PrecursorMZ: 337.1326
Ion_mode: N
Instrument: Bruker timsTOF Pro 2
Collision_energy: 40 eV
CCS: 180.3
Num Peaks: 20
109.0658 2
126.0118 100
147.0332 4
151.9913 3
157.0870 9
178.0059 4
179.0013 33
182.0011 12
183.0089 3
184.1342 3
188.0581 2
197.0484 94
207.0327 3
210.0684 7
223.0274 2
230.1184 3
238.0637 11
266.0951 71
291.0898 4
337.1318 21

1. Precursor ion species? [M-H]-
2. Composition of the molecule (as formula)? C17H23ClN2O3
3. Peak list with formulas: 266.0951 C14H17ClNO2-; 197.0484 C9H10ClN2O-; 182.0011 C8H5ClNO2-; 179.0013 C8H4ClN2O-; 126.0118 C6H5ClN-
4. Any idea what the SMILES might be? CCNC(=O)c1ccc(Cl)cc1NC(=O)C1OCCC1C(C)C
